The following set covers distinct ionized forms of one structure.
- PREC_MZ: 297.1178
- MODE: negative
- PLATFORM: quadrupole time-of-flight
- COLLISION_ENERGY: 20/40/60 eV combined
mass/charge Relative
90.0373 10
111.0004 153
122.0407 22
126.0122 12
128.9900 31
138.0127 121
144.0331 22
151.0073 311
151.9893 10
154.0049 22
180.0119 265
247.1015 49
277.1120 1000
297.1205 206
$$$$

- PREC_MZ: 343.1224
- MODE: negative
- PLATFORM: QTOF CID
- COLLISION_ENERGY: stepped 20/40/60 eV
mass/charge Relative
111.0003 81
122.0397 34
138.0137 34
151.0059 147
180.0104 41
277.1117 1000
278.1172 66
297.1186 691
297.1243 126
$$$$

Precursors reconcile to 298.1251 from 297.1178 as [M-H]-; 298.1242 from 343.1224 as [M+HCOO]-.
FORMULA	C15H20ClFN2O
FRAGMENTS	from the [M-H]- precursor, 277.1120 C15H18ClN2O-; 180.0119 C8H5ClN2O-; 151.0073 C7H4ClN2-; 128.9900 C6H3ClF-; 111.0004 C6H4Cl-
SMILES	c1(NCC(=O)NC2CCC(C)CC2)ccc(Cl)cc1F
